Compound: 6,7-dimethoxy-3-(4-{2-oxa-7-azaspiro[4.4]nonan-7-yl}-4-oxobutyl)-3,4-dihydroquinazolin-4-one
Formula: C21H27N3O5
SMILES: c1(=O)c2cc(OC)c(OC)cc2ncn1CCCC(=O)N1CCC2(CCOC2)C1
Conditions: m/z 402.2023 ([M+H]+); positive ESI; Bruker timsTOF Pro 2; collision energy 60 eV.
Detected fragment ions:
strong (>30%): 196.1340 [C11H18NO2+]
medium (5-30%): 81.0702 [C6H9+] 93.0706 [C7H9+] 98.0609 [C5H8NO+] 111.0812 [C7H11O+] 126.0559 [C6H8NO2+] 154.0870 [C8H12NO2+]
weak (<5%): 77.0393 [C6H5+] 79.0546 [C6H7+] 83.0859 [C6H11+] 124.0765 [C7H10NO+] 126.0924 [C7H12NO+]
CCS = 189.3
